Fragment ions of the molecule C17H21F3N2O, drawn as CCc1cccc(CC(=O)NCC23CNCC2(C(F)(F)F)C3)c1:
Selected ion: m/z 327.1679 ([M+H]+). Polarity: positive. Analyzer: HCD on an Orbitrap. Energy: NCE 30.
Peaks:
dominant [30-100%]: m/z 119.085 [C9H11+] 164.068 [C7H9F3N+] 181.095 [C7H12F3N2+]
intermediate [5-30%]: m/z 144.062 [C7H8F2N+] 152.068 [C6H9F3N+] 164.107 [C10H14NO+] 327.168 [C17H22F3N2O+]
minor [0-5%]: m/z 109.076 [C6H9N2+] 121.076 [C7H9N2+] 138.091 [C8H12NO+] 141.082 [C7H10FN2+] 173.020 [C8H4F3O+] 191.117 242.104 289.151 [C17H19F2N2+] 309.157 [C17H20F3N2+]
